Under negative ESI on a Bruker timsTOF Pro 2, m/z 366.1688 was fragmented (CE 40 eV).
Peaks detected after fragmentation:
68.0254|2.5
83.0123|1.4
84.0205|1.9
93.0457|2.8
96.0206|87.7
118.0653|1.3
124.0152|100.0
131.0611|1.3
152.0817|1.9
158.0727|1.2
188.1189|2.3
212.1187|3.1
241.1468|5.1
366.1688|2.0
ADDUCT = [M-H]-
FORMULA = C18H21N7O2
SMILES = CC1(C)Cc2c(cnn2-c2ccncc2)CN(C(=O)Cn2cn[nH]c2=O)C1
